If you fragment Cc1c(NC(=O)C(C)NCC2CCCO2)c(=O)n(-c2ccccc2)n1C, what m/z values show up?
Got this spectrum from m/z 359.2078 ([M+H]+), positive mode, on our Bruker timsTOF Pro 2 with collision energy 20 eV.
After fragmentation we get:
128.107 47
204.114 76
240.114 3
258.124 22
341.198 16
359.208 100
